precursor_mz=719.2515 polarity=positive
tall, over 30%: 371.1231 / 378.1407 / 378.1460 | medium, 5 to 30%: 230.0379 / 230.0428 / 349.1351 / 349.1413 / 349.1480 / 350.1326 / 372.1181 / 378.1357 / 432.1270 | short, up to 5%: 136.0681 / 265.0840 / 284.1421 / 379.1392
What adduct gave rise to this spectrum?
[2M+Na]+
If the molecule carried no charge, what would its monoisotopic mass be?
348.1321
Neutral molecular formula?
C17H20N2O6
Functional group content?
carboxylic acid; amide; methoxy; nitrile; benzene ring
Structure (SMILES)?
COc1cc(C#N)ccc1OCC(=O)N(CC(=O)O)C1CCOCC1
Which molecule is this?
2-[2-(4-cyano-2-methoxyphenoxy)-N-(oxan-4-yl)acetamido]acetic acid
Which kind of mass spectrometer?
Bruker timsTOF Pro 2
Energy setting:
40 eV
Collision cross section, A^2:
258.5
